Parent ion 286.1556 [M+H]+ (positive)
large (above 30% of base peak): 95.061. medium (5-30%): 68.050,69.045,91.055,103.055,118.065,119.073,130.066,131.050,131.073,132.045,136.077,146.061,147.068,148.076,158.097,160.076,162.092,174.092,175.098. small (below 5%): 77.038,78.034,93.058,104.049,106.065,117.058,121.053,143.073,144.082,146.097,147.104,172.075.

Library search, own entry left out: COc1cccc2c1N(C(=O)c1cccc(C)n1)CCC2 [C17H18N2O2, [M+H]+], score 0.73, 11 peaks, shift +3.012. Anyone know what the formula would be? C16H19N3O2. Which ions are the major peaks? 160.076 C10H10NO+, 148.076 C9H10NO+, 147.068 C9H9NO+, 131.073 C9H9N+, 130.066 C9H8N+, 95.061 C5H7N2+, 69.045 C3H5N2+, 68.050 C4H6N+. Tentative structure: COc1cccc2c1N(C(=O)C(C)n1cccn1)CCC2. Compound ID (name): 1-(8-methoxy-1,2,3,4-tetrahydroquinolin-1-yl)-2-(1H-pyrazol-1-yl)propan-1-one. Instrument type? Bruker timsTOF Pro 2. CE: 60 eV. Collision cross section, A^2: 161.5.
